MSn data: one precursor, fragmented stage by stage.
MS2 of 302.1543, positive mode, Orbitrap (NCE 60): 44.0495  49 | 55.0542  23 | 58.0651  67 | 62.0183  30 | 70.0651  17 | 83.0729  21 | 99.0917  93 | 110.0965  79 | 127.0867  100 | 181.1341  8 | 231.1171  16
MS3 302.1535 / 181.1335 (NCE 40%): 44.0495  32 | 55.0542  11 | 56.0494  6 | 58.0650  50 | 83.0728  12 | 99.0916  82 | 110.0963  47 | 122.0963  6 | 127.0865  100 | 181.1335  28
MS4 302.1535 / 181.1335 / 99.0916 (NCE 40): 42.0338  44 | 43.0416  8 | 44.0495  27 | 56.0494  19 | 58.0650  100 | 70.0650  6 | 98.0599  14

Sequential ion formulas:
C13H24N3O3S+, minus C3H7NO2S gives C10H17N2O+, minus C5H6O gives C5H11N2+
- How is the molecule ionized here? [M+H]+
- Molecular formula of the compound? C13H23N3O3S
- Structure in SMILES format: CN1CCC(N2CCC(NS(=O)(=O)C3CC3)CC2)C1=O
- Substance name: N-[1-(1-methyl-2-oxopyrrolidin-3-yl)piperidin-4-yl]cyclopropanesulfonamide
